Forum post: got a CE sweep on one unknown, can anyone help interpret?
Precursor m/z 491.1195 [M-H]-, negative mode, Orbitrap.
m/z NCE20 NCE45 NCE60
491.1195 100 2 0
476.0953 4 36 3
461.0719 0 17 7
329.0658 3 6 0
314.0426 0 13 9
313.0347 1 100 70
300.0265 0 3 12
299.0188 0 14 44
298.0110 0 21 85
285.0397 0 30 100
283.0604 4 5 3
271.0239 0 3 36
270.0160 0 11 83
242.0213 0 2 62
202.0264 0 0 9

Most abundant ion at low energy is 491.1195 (C23H23O12-); at high energy it is 285.0397 (C15H9O6-).
Question: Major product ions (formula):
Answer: 476.0953 C22H20O12-, 461.0719 C21H17O12-, 314.0426 C16H10O7-, 313.0347 C16H9O7-, 300.0265 C15H8O7-, 285.0397 C15H9O6-
Question: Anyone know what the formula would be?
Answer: C23H24O12
Question: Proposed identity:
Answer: 3-(beta-D-Glucopyranosyloxy)-1,7-dihydroxy-2,8-dimethoxy-6-methyl-9,10-anthracenedione
Question: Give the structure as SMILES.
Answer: COc1c(OC2OC(CO)C(O)C(O)C2O)cc2c(c1O)C(=O)c1c(cc(C)c(O)c1OC)C2=O
